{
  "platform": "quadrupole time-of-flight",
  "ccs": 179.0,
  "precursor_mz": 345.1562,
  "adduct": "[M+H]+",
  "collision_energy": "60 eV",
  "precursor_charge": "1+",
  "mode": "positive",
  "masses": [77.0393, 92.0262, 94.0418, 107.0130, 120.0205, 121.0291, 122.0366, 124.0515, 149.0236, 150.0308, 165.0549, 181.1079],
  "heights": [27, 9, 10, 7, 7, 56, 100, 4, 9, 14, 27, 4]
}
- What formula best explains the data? C17H20N4O4
- Any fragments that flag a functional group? 77.0393 = phenyl
- What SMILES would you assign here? COc1cccc(C(=O)N2CCN(c3cc(O)ncn3)CC2)c1OC
